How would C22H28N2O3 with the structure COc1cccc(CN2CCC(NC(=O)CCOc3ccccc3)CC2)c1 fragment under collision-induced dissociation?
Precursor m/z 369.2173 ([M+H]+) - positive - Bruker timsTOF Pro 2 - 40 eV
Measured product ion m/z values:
strong (>30%): 121.065 [C8H9O+]
medium (5-30%): 91.055 [C7H7+] 204.139 [C13H18NO+]
weak (<5%): 77.039 [C6H5+] 82.065 [C5H8N+]
Collision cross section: 189.8
